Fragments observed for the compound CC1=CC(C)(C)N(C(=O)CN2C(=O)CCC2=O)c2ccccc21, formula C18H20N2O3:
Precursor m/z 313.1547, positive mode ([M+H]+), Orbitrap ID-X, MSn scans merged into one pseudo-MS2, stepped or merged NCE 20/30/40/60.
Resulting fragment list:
'41.039': 14, '55.018': 36, '56.049': 19, '84.044': 84, '112.039': 100, '130.050': 19, '140.034': 38, '144.081': 14, '158.096': 14, '174.128': 73, '295.144': 54, '313.154': 22
